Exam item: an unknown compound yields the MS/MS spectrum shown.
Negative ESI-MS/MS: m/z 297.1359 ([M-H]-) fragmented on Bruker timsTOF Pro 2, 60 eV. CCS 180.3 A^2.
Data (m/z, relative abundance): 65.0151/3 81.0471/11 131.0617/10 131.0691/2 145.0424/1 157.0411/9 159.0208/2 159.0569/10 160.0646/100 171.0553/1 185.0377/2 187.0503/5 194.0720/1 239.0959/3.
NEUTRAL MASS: 298.1430
PRECURSOR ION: C16H17N4O2-
FRAGMENTS: 160.0646 C9H8N2O-, 159.0569 C9H7N2O-, 157.0411 C9H5N2O-, 131.0617 C8H7N2-, 81.0471 C4H5N2-
FORMULA: C16H18N4O2
RDBE: 10
GROUPS: amide; lactam; benzene ring; pyrazole
SMILES: CCN1C(=O)CCc2cc(NC(=O)c3cnn(C)c3)ccc21
